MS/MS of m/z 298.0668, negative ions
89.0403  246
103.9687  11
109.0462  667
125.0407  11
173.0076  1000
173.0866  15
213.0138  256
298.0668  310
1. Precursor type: [M-H]-
2. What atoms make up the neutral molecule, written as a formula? C12H14FN3O3S
3. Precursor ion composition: C12H13FN3O3S-
4. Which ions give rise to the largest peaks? 173.0076 C7H6FO2S-; 109.0462 C7H6F-
5. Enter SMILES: Cc1c(F)cccc1S(=O)(=O)Nc1noc(C(C)C)n1
6. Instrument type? Bruker timsTOF Pro 2
7. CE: stepped 20/40/60 eV
8. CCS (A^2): 164.7
